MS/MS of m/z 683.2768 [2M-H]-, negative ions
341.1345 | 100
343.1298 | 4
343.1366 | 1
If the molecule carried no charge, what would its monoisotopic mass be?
342.1413
Give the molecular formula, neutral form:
C16H23FN2O3S
Instrument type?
Bruker timsTOF Pro 2
Energy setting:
20 eV
Collision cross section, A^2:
250.7
